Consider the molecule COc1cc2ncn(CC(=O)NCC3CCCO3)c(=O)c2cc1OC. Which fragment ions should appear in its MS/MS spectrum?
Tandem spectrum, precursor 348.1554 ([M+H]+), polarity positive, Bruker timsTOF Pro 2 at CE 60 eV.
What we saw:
x <- c(134.060, 147.032, 162.055, 163.050, 173.035, 174.043, 189.066, 190.050, 191.046, 192.057, 207.077, 219.076)
height <- c(83, 153, 111, 227, 99, 218, 999, 368, 666, 545, 373, 93)
CCS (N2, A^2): 190.1
